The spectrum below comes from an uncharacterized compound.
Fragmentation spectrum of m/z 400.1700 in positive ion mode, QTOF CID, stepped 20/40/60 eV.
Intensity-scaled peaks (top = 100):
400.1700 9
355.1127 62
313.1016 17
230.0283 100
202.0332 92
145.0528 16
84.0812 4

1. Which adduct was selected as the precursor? [M+H]+
2. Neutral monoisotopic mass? 399.1617
3. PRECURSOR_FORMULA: C21H26N3O3S+
4. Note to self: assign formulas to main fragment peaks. 355.1127 C19H19N2O3S+, 313.1016 C17H17N2O2S+, 230.0283 C12H8NO2S+, 202.0332 C11H8NOS+, 84.0812 C5H10N+
5. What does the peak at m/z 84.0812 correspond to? C5H10N+
6. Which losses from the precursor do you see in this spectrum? C2H7N (dimethylamine or ethylamine) to 355.1127
7. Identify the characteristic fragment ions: 84.0812 = tetrahydropyridinium (piperidine type)
8. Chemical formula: C21H25N3O3S
9. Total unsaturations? 11
10. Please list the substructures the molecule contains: amide, benzene ring, piperidine, thiazole
11. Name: 2-{1-[2-(2,3-dihydro-1-benzofuran-5-yl)-1,3-thiazole-5-carbonyl]piperidin-2-yl}-N-ethylacetamide
12. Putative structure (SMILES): C1Cc2cc(-c3ncc(C(=O)N4CCCCC4CC(=O)NCC)s3)ccc2O1
